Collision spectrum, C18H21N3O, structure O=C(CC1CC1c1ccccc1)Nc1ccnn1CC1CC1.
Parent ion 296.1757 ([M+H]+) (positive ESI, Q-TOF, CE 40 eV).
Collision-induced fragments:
{(84.0558, 100) <C3H6N3+>; (91.0543, 70) <C7H7+>; (96.0558, 45) <C4H6N3+>; (110.0352, 96) <C4H4N3O+>; (117.0705, 54) <C9H9+>; (122.0349, 24) <C5H4N3O+>; (129.0699, 28) <C10H9+>; (131.0860, 50) <C10H11+>; (138.1029, 32) <C7H12N3+>; (141.0708, 27) <C11H9+>; (144.0572, 18) <C8H6N3+>; (159.0810, 19) <C11H11O+>}
CCS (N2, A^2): 167.4
